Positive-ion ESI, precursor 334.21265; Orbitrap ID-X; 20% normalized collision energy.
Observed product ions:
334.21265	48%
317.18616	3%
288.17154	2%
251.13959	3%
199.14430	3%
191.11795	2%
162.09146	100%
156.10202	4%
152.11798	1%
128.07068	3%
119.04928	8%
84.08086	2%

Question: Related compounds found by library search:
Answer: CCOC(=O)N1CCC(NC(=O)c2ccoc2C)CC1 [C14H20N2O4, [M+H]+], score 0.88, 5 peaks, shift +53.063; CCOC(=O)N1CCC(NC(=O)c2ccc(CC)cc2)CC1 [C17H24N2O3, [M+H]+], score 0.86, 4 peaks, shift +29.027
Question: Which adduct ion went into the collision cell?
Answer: [M+H]+
Question: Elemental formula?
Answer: C18H27N3O3
Question: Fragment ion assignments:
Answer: 162.09146 C10H12NO+; 156.10202 C8H14NO2+; 119.04928 C8H7O+
Question: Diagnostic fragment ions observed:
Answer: 84.08086 = tetrahydropyridinium (piperidine type)
Question: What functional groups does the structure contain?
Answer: amide; secondary amine; carbamate; benzene ring; piperidine
Question: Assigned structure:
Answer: N1(C(=O)OCC)CCC(NCCNC(=O)c2ccccc2C)CC1
